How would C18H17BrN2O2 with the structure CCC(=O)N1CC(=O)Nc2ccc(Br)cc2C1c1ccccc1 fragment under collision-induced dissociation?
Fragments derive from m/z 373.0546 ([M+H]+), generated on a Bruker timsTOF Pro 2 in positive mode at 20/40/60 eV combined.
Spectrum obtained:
m/z;Relative intensity;Ion
91.055;350;C7H7+
180.081;999;C13H10N+
181.089;659;C13H11N+
193.089;776;C14H11N+
260.007;845;C13H11BrN+
300.002;351;C15H11BrNO+
317.030;364;C15H14BrN2O+
